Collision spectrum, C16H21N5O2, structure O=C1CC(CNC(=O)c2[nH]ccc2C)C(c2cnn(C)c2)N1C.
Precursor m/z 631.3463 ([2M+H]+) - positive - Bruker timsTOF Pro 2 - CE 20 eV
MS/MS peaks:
316.177 100
192.116 9
234.125 7
180.114 5
Collision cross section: 255.4
